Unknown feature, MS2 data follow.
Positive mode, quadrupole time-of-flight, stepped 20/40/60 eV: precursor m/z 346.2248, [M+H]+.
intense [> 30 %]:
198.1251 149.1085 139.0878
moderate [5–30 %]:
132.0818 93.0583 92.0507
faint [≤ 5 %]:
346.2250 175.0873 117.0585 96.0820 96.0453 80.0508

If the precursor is [M+H]+, then M = 346.2248 - 1.0073 = 345.2175 Da.
Got 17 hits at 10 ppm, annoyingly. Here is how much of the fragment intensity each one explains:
C15H28FN5O3 -0.3 ppm, 97%
C16H32N3O3P -1.8 ppm, 97%
C18H27N5O2 +3.0 ppm, 100%
C13H28ClN9 +5.5 ppm, 69%
C15H31N5O2S -6.7 ppm, 96%
The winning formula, C18H27N5O2, shows a +3.0 ppm deviation and RDBE 8.
Can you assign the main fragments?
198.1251 C9H16N3O2+, loss of C9H12N2
149.1085 C9H13N2+, loss of C9H15N3O2
139.0878 C7H11N2O+, loss of C11H17N3O
93.0583 C6H7N+, loss of C12H21N4O2
92.0507 C6H6N+, loss of C12H22N4O2
For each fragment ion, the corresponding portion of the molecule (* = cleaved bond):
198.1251 *C(=O)NC1CCN(CC(=O)NC)CC1
149.1085 *N(Cc1ccccn1)C1CC1
93.0583 *Cc1ccccn1
92.0507 *Cc1ccccn1
The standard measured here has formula C18H27N5O2 and structure CNC(=O)CN1CCC(NC(=O)N(Cc2ccccn2)C2CC2)CC1.
